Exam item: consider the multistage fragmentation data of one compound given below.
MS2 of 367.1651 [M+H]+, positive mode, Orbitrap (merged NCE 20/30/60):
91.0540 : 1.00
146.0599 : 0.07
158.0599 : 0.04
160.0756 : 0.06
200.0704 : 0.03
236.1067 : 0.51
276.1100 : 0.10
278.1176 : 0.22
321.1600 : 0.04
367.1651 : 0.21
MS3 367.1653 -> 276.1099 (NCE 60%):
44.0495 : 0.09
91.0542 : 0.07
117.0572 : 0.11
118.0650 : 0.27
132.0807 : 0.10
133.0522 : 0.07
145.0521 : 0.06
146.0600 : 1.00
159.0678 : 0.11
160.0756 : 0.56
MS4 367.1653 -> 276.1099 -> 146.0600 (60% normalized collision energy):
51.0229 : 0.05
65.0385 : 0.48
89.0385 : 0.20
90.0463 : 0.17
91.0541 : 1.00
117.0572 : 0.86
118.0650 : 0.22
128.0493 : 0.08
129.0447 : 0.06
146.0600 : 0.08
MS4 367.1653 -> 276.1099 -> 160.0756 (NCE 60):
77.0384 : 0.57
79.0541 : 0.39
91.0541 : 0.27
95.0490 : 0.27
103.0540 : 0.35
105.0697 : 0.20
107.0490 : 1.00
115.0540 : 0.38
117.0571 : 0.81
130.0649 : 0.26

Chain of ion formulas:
C21H23N2O4+ -(C7H7)-> C14H16N2O4+ -(C5H8NO3)-> C9H8NO+
C21H23N2O4+ -(C7H7)-> C14H16N2O4+ -(C4H6NO3)-> C10H10NO+
What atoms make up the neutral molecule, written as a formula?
C21H22N2O4
Structural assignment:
CC(NC(=O)CCn1ccc2ccc(OCc3ccccc3)cc21)C(=O)O
